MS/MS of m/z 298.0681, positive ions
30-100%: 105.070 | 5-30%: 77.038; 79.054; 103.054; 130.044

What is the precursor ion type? [M+H]+
Formula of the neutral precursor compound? C12H15N3O2S2
Ion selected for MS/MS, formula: C12H16N3O2S2+
What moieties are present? sulfonamide, benzene ring
Candidate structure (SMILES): Cc1ccccc1CS(=O)(=O)Nc1nnc(CC)s1
Instrument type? Bruker timsTOF Pro 2
Collision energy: 40 eV
CCS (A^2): 160.1
